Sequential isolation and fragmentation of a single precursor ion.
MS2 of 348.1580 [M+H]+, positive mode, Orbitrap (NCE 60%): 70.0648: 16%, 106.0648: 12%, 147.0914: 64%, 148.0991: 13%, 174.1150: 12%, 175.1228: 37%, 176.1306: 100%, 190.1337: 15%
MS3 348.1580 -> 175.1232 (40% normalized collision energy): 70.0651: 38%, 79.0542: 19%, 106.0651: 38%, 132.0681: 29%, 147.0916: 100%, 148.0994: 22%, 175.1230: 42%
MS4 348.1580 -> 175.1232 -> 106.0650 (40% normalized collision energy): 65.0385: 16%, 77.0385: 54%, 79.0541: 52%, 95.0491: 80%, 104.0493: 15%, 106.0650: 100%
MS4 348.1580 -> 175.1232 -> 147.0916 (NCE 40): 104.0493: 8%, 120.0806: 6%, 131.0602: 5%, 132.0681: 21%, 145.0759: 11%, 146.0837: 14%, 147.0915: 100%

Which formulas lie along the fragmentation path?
C17H23ClN5O+ -(C6H8ClN3O)-> C11H15N2+ -(C4H7N)-> C7H8N+
C17H23ClN5O+ -(C6H8ClN3O)-> C11H15N2+ -(C2H4)-> C9H11N2+
FORMULA: C17H22ClN5O
SMILES: CCOc1nc(NCc2cc(C)nc(N3CCCC3)c2)ncc1Cl
